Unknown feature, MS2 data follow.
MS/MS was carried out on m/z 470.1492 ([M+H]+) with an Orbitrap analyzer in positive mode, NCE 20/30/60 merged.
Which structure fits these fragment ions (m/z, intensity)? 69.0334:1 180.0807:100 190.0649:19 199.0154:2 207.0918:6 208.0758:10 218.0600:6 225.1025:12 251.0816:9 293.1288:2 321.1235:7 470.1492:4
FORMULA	C22H20F5N3O3
CLASS	Dibenzazepines
GROUPS	amide, lactam, benzene ring, trifluoromethyl
SMILES	CC(C)(C(=O)NCC(F)(F)C(F)(F)F)C(=O)NC1C(=O)Nc2ccccc2-c2ccccc21
